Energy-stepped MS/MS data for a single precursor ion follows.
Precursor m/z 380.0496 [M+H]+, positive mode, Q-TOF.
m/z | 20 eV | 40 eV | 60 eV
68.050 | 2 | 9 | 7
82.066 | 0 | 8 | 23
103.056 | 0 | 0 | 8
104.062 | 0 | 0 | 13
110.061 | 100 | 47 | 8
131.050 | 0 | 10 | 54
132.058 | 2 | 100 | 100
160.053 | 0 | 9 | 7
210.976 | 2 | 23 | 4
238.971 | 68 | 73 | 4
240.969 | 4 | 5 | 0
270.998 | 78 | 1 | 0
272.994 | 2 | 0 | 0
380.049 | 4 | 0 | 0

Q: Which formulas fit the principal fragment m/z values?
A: 270.998 C11H12BrO3+; 238.971 C10H8BrO2+; 210.976 C9H8BrO+; 110.061 C6H8NO+; 82.066 C5H8N+
Q: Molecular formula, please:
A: C17H18BrNO4
Q: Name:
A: methyl 4-bromo-3-[(3,5-dimethyl-1,2-oxazol-4-yl)methoxy]-2-(prop-2-en-1-yl)benzoate
Q: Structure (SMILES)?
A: C=CCc1c(C(=O)OC)ccc(Br)c1OCc1c(C)noc1C
